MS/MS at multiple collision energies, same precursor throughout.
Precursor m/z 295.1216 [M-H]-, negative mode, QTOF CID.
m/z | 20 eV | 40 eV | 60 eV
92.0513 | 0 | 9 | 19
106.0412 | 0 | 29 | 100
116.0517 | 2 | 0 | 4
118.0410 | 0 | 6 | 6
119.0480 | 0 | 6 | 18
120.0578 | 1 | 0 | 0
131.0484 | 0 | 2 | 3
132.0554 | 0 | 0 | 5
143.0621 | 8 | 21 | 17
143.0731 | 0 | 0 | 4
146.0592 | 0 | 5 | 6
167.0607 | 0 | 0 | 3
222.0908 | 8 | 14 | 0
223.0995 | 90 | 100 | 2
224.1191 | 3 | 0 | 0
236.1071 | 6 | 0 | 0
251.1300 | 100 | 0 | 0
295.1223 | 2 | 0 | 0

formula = C16H16N4O2
name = 1'-ethyl-5'-methyl-1-phenyl-1H,1'H-[3,4'-bipyrazole]-4-carboxylic acid
smiles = CCn1ncc(-c2nn(-c3ccccc3)cc2C(=O)O)c1C
